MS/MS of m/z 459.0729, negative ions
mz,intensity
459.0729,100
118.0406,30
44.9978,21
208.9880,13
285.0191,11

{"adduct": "[M-H]-", "formula": "C21H15F3N4O3S", "precursor_ion": "C21H14F3N4O3S-", "class": "Trifluoromethylbenzenes", "groups": "amide, sulfone, benzene ring, pyridine, pyrazole, trifluoromethyl", "smiles": "O=C(NCc1ccc(S(=O)(=O)c2cccc(C(F)(F)F)c2)cc1)c1cnc2[nH]ncc2c1", "instrument": "Orbitrap ID-X", "collision_energy": "merged NCE 20/45/60"}
